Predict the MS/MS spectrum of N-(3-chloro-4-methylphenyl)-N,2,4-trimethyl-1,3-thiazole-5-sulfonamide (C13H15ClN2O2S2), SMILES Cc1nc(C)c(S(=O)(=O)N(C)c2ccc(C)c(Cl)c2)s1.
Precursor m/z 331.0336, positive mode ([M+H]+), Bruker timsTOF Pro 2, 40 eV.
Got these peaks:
```text
72.0035|7
73.0115|10
113.0300|55 C5H7NS+
114.0377|100 C5H8NS+
154.0423|55 C8H9ClN+
155.0496|30
177.9997|25 C5H8NO2S2+
```
Ion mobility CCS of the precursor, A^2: 171.1
